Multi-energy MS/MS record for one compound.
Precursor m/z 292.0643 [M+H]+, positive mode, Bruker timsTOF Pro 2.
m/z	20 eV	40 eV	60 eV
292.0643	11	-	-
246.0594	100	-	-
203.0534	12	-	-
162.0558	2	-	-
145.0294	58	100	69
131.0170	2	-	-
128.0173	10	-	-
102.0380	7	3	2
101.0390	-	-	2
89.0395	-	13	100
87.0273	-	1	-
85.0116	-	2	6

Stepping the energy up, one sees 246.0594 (C13H12NO2S+) lose its lead to 89.0395 (C7H5+).
Q: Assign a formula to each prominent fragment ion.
246.0594 C13H12NO2S+, 145.0294 C9H5O2+, 89.0395 C7H5+
What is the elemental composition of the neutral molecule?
C14H13NO4S
Enter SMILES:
O=C(NC1(C(=O)O)CCSC1)c1cc2ccccc2o1
